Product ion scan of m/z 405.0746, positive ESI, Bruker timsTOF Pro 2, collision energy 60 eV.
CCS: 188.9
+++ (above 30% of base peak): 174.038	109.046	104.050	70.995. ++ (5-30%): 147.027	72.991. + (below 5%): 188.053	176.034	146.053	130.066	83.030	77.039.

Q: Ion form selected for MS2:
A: [M+H]+
Q: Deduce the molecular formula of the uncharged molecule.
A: C19H17FN2O3S2
Q: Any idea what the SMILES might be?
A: O=C(CS(=O)(=O)Cc1csc(-c2ccccc2)n1)NCc1ccccc1F
